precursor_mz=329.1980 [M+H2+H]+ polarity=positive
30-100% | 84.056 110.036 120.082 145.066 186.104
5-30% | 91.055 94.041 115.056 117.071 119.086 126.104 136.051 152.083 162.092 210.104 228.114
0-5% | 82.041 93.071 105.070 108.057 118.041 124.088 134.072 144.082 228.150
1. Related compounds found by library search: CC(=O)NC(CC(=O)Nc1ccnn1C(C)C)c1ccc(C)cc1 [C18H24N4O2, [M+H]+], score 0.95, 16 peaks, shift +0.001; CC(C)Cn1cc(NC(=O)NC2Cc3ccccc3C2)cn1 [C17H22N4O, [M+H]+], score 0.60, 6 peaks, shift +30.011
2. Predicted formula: C18H22N4O2
3. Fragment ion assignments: 162.092 C10H12NO+, 145.066 C10H9O+, 136.051 C6H6N3O+, 120.082 C8H10N+, 119.086 C9H11+, 117.071 C9H9+, 115.056 C9H7+, 91.055 C7H7+
4. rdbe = 10
5. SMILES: O=C(NCCc1nnc2n1CCC2)c1ccc(OCC2CC2)cc1
6. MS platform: Bruker timsTOF Pro 2
7. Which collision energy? 40 eV
8. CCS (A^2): 185.4
